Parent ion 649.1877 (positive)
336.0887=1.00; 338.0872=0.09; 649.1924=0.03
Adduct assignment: [2M+Na]+. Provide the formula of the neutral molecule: C14H19NO5S. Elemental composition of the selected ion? C28H38N2NaO10S2+. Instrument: Bruker timsTOF Pro 2. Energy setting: 20/40/60 eV combined. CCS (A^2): 244.6.
